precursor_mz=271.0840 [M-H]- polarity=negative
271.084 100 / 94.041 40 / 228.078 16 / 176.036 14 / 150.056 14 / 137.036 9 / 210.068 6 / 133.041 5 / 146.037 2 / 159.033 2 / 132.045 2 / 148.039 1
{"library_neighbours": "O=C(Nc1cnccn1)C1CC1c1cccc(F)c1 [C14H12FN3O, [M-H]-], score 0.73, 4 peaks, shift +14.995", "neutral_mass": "272.0909", "formula": "C13H12N4O3", "fragments": "176.036 C9H6NO3-, 150.056 C8H8NO2-, 94.041 C4H4N3-", "rdbe": "10", "smiles": "c1(NC(=O)CCc2cccc([N+](=O)[O-])c2)cnccn1", "instrument": "Bruker timsTOF Pro 2", "collision_energy": "20 eV", "ccs": "163.0"}
